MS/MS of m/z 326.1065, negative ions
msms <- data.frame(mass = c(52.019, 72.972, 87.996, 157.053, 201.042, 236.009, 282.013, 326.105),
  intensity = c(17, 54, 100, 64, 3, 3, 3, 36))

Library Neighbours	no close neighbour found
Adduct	[M-H]-
Neutral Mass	327.1138
Candidate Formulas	C18H18ClN3O (-0.2 ppm), C10H20Cl2FN7 (-1.1 ppm), C16H22FNOS2 (+3.3 ppm); 22 CHNOPSFCl formulas within 5 ppm
Formula	C18H18ClN3O
Smiles	CCCc1nn(C)c(C(=O)Nc2ccc3ccccc3c2)c1Cl
Name	4-chloro-1-methyl-N-(2-naphthyl)-3-propyl-1H-pyrazole-5-carboxamide
Instrument	Orbitrap ID-X, MSn scans merged into one pseudo-MS2
Collision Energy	stepped or merged NCE 20/30/40/60
